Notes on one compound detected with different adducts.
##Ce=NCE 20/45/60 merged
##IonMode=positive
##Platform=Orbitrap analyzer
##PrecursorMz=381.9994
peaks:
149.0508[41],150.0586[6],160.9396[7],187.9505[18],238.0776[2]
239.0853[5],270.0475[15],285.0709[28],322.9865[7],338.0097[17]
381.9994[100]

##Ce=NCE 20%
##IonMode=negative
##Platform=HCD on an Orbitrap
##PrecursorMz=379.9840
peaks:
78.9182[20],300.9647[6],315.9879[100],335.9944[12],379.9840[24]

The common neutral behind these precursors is 380.9921 from 381.9994 as [M+H]+, 380.9913 from 379.9840 as [M-H]-.
Formula: C15H10BrF2N3O2. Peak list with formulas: from the [M-H]- precursor, 335.9944 C14H9BrF2N3-; 315.9879 C14H8BrFN3-; 78.9182 Br-. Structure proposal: Cn1cnc2c(F)c(Nc3ccc(Br)cc3F)c(C(=O)O)cc21.
